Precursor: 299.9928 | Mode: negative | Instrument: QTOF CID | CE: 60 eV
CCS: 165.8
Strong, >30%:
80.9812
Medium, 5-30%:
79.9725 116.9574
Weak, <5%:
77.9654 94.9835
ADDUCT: [M-H]-
FORMULA: C12H12ClNO2S2
SMILES: O=S(=O)(NCCc1ccccc1)c1ccc(Cl)s1
